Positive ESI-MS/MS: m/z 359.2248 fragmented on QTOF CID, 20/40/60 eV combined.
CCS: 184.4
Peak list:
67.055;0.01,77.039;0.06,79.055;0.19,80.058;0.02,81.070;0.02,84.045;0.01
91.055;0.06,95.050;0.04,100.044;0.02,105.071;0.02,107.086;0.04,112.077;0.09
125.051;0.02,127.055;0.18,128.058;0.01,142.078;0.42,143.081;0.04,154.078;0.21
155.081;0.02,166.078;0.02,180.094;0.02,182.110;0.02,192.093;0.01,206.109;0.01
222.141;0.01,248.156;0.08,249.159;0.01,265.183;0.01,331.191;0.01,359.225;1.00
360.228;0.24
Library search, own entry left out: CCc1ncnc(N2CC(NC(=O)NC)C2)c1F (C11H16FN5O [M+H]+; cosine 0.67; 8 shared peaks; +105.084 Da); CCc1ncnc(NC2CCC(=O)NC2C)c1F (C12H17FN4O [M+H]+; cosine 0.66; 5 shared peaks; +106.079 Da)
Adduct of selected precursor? [M+H]+
neutral_monoisotopic_mass: 358.2169
Formula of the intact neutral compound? C20H27FN4O
Assign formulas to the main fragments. 248.156 C14H19FN3+, 154.078 C7H9FN3+, 142.078 C6H9FN3+, 112.077 C6H10NO+, 79.055 C6H7+
Which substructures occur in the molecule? amide; pyrimidine; aryl fluoride
Resolved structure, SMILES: CCc1ncnc(NCC2CC3(C2)CC(NC(=O)C2CC24CC4)C3)c1F
